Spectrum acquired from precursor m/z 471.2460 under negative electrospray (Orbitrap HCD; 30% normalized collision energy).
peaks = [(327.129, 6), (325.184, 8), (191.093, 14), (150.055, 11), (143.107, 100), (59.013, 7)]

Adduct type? [M-H]-
Which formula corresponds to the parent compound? C21H36N4O8
Which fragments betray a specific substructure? 59.013 = acetate or sugar cross-ring ion
Which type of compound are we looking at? Fatty acid esters
In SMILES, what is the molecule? CCCCCCCC(=O)OCC(O)C(OC)C1OC(C(=O)O)=CC(N=C(N)N)C1NC(C)=O
Proper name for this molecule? Laninamivir octanoate
